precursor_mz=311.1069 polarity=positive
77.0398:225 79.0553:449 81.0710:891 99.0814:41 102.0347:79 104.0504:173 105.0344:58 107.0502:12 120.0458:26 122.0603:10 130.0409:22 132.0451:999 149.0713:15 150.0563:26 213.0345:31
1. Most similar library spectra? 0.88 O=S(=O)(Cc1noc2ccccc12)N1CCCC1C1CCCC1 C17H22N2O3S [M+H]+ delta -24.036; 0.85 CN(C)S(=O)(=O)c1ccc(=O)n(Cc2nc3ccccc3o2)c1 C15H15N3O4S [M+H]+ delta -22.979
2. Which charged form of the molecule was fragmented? [M+H]+
3. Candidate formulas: C14H18N2O4S (+2.9 ppm), C17H15ClN4 (+3.5 ppm), C7H13ClF2N10 (+4.8 ppm); 55 CHNOPSFCl formulas within 10 ppm
4. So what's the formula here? C14H18N2O4S
5. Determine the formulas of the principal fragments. 132.0451 C8H6NO+; 104.0504 C7H6N+; 81.0710 C6H9+; 79.0553 C6H7+; 77.0398 C6H5+
6. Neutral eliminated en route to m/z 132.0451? C6H13NO3S
7. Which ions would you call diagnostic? 77.0398 = phenyl
8. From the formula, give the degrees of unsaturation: 7
9. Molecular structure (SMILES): O=S(=O)(Cc1noc2ccccc12)NC1CCCOCC1
10. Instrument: Bruker timsTOF Pro 2
11. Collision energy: 40 eV
12. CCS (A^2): 164.7
